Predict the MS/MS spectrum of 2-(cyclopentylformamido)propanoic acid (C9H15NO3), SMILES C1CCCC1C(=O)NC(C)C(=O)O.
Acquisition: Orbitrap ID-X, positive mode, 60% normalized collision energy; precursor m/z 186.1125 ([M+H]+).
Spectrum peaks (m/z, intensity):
41.0384 (318), 44.0493 (151), 67.0538 (22), 69.0694 (999), 70.0647 (37)
